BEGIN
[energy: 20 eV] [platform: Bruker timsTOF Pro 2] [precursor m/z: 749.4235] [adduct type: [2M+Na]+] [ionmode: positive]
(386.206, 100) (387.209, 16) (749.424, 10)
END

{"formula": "C19H29N3O4", "fragments": "386.206 C19H29N3NaO4+"}
